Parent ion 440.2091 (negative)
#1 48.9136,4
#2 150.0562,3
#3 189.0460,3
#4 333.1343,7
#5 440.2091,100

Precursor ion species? [M-H]-. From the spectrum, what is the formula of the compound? C26H27N5O2. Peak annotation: 189.0460 C13H5N2-. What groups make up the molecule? amide, methoxy, benzene ring, pyridine, piperidine. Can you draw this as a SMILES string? COc1ccccc1C(=O)N1CCCC2(C1)Nc1cccnc1N=C2NCc1ccccc1. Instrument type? Orbitrap ID-X. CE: 20% (normalized).
